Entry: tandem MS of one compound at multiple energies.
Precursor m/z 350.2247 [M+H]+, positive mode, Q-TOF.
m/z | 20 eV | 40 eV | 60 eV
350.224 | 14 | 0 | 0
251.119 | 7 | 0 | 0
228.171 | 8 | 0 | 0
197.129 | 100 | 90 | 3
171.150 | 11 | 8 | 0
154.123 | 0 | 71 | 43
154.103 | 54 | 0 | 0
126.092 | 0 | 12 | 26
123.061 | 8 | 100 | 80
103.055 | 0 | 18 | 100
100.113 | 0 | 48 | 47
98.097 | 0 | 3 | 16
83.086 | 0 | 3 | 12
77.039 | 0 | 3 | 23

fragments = 197.129 C10H17N2O2+, 171.150 C9H19N2O+, 154.123 C9H16NO+, 154.103 C9H13FN+, 126.092 C7H12NO+, 123.061 C8H8F+, 100.113 C6H14N+, 98.097 C6H12N+
formula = C19H28FN3O2
smiles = CC(c1ccccc1F)N(C)C(=O)NCCC(=O)N1CCCCCC1
